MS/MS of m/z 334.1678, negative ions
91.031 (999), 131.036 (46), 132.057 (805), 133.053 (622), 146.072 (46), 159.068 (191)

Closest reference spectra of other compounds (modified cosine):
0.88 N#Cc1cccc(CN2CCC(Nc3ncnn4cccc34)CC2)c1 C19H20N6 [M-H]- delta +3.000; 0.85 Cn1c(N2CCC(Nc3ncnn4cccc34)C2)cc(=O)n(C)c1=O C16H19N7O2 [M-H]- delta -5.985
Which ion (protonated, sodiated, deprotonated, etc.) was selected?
[M-H]-
Monoisotopic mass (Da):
335.1746
Formula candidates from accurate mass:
C19H21N5O (+1.4 ppm), C13H23F2N5O3 (-5.4 ppm), C16H25N5OS (-8.7 ppm), C16H31ClNO2P (-9.0 ppm); 29 CHNOPSFCl formulas within 10 ppm
Elemental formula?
C19H21N5O
Label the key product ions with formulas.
159.068 C8H7N4-; 146.072 C8H8N3-; 133.053 C6H5N4-; 132.057 C7H6N3-; 131.036 C6H3N4-
Propose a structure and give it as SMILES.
Cc1ccc(C(=O)N2CCC(Nc3ncnn4cccc34)CC2)cc1
MS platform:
Bruker timsTOF Pro 2
Which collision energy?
60 eV
Collision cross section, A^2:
191.2
